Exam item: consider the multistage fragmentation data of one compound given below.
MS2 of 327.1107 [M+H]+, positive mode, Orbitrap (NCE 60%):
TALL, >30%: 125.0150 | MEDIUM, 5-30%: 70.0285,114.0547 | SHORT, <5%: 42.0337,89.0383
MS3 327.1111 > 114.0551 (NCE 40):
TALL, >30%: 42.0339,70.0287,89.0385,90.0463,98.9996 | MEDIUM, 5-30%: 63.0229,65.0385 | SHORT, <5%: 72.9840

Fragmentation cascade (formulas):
C15H20ClN2O4+ -(C10H12ClNO2)-> C5H8NO2+
FORMULA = C15H19ClN2O4
SMILES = C(CC(=O)O)N(Cc1ccc(Cl)cc1)C(=O)N1CCOCC1
